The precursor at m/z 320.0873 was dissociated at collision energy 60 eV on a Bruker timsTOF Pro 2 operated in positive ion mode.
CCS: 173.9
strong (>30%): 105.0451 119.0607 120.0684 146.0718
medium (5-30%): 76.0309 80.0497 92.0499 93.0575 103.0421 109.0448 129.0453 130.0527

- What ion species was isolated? [M+H]+
- Molecular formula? C15H14FN3O2S
- What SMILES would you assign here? Cc1cc2[nH]ncc2cc1NS(=O)(=O)Cc1cccc(F)c1
